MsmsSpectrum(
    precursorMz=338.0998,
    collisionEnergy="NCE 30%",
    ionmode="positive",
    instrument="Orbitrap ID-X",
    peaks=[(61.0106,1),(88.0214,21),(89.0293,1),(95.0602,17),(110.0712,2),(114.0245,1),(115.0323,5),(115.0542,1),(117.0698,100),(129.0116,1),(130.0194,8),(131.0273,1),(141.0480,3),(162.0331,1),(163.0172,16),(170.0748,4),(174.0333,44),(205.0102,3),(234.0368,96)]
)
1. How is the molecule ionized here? [M+H]+
2. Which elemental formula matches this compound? C15H19N3O2S2
3. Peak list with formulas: 234.0368 C7H12N3O2S2+, 174.0333 C5H8N3O2S+, 170.0748 C7H12N3S+, 117.0698 C9H9+, 88.0214 C3H6NS+
4. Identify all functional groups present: sulfonamide; thioether; benzene ring; imidazole
5. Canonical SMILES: C1CSC(c2ccccc2)CCN1S(=O)(=O)c1cn(C)cn1
